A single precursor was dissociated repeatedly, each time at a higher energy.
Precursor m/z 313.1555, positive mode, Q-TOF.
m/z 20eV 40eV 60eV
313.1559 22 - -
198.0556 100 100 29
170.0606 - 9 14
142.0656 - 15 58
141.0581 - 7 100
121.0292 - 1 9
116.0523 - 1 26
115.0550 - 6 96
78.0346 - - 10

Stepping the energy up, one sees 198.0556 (C12H8NO2+) lose its lead to 141.0581 (C10H7N+).
What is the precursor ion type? [M+H]+. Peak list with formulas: 198.0556 C12H8NO2+, 170.0606 C11H8NO+, 142.0656 C10H8N+, 141.0581 C10H7N+. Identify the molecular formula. C18H20N2O3. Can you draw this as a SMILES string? CCOC1CCN(C(=O)c2ccc(Oc3cccnc3)cc2)C1.
